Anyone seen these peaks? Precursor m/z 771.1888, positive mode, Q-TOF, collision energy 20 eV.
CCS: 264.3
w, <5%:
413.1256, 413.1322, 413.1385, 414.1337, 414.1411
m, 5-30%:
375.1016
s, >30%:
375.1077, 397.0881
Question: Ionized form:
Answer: [2M+Na]+
Question: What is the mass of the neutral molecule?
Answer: 374.0991
Question: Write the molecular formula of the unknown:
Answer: C18H13F3N4O2
